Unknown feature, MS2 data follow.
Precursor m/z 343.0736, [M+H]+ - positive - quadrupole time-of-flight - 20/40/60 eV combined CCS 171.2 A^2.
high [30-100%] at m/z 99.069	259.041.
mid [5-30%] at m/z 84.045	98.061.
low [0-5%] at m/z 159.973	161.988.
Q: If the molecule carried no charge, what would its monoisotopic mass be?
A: 342.0650
Q: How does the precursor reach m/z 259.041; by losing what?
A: C3H4N2O
Q: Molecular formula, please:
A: C14H16Cl2N4O2
Q: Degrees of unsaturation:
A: 8
Q: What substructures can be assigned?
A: tertiary amine; pyridine; morpholine; aryl chloride
Q: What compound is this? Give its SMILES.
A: Clc1cnc(CN2CCOC(C)C2c2nc(C)no2)c(Cl)c1
